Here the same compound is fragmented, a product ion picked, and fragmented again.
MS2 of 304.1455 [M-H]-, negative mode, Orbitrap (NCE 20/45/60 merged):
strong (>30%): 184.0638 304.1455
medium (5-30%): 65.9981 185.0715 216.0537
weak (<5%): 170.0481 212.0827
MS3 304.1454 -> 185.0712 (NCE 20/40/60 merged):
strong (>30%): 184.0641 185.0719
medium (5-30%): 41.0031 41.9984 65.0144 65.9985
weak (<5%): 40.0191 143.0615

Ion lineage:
C19H18N3O- -(C8H9N)-> C11H9N2O-
Question: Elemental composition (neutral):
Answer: C19H19N3O
Question: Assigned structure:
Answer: CN(Cc1ccccc1)Cc1cc(=O)nc(-c2ccccc2)[nH]1
